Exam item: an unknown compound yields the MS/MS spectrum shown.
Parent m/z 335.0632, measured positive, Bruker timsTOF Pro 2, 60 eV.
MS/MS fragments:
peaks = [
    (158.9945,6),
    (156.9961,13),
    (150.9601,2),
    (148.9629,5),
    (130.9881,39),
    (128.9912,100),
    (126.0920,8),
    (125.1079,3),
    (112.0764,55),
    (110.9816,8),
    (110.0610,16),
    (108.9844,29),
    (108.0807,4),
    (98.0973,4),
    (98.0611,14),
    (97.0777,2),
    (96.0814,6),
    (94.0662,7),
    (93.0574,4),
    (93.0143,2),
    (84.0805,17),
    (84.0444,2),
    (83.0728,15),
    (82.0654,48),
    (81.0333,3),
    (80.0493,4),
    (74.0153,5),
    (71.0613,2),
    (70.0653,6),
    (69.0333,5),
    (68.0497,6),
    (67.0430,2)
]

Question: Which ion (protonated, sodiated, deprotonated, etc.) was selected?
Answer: [M+H]+
Question: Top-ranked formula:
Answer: C13H16ClFN2O3S
Question: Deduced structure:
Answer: CN1CCC(CNS(=O)(=O)c2cc(F)cc(Cl)c2)CC1=O
